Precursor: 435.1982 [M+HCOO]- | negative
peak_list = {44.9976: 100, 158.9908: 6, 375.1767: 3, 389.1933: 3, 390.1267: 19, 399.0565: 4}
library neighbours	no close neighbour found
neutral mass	390.2016
formula	C18H26N6O4
groups	amide, methoxy, carbamate, piperidine
smiles	COc1ccc2nnc(CNC(=O)C3CCCN(C(=O)OC(C)(C)C)C3)n2n1
instrument	Orbitrap ID-X
collision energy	NCE 20%
